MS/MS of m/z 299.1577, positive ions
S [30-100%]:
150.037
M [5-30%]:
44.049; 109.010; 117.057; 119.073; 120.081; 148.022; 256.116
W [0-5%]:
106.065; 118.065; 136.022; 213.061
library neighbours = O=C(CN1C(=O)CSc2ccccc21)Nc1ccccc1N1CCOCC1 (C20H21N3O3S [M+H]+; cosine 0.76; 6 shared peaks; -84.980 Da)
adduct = [M+H]+
formula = C18H22N2S
class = Piperazines
groups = secondary amine; aniline nitrogen; benzene ring; piperazine
smiles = Cc1ccc(Sc2ccccc2N2CCNCC2)c(C)c1
name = Vortioxetine
instrument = Orbitrap ID-X
collision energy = NCE 45%
